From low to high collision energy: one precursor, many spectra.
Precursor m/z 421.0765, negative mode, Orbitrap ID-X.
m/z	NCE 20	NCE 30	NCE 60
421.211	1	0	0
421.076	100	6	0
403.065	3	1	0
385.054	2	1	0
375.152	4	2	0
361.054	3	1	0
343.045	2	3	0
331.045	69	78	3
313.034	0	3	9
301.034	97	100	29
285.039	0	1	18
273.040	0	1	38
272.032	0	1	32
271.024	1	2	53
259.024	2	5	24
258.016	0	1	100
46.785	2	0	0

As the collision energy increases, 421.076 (C19H17O11-) gives way to 258.016 (C13H6O6-) as the dominant ion.
Q: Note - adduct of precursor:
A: [M-H]-
Q: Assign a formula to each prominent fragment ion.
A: 331.045 C16H11O8-, 301.034 C15H9O7-, 285.039 C15H9O6-, 273.040 C14H9O6-, 272.032 C14H8O6-, 271.024 C14H7O6-, 259.024 C13H7O6-, 258.016 C13H6O6-
Q: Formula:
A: C19H18O11
Q: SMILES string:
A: O=c1c2cc(O)c(O)cc2oc2c(C3OC(CO)C(O)C(O)C3O)c(O)cc(O)c12
Q: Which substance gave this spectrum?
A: Isomangiferin
